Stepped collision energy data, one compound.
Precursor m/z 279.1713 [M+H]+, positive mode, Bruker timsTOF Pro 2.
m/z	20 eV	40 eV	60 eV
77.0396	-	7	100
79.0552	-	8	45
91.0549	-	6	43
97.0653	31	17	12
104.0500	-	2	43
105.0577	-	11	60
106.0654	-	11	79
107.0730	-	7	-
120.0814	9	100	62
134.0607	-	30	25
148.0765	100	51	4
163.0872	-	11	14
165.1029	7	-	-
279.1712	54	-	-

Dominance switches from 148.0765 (C9H10NO+) to 77.0396 (C6H5+) across the collision energy range.
- Major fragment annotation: 163.0872 C9H11N2O+; 148.0765 C9H10NO+; 134.0607 C8H8NO+; 120.0814 C8H10N+; 106.0654 C7H8N+; 105.0577 C7H7N+; 104.0500 C7H6N+; 97.0653 C6H9O+
- Elemental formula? C15H22N2O3
- Which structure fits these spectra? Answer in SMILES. CC1OCCC1(O)CNC(=O)c1cccc(N(C)C)c1
- What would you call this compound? 3-(dimethylamino)-N-[(3-hydroxy-2-methyloxolan-3-yl)methyl]benzamide
